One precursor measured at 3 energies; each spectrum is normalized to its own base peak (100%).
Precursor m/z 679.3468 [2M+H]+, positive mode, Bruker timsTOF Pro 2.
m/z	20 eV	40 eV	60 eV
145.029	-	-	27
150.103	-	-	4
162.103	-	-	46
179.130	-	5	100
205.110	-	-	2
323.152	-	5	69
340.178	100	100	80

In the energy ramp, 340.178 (C18H22N5O2+) starts as the base peak and 179.130 (C9H15N4+) ends as it.
FRAGMENTS: 340.178 C18H22N5O2+; 323.152 C18H19N4O2+; 179.130 C9H15N4+; 162.103 C9H12N3+; 145.029 C9H5O2+
FORMULA: C18H21N5O2
SMILES: c1cc(CC(=O)NCc2nnc(C3CC3)n2C2CC2)ccc1C(N)=O
